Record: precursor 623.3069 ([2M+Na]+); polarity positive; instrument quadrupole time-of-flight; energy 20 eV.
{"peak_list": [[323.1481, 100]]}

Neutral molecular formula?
C16H20N4O2
MS2 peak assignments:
323.1481 C16H20N4NaO2+
